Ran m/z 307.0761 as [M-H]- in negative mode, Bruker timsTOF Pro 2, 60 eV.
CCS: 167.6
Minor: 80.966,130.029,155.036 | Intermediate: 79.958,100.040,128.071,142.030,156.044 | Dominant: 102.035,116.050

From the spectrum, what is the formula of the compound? C14H16N2O4S. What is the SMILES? N#Cc1cccc(CS(=O)(=O)N(CC(=O)O)C2CCC2)c1.
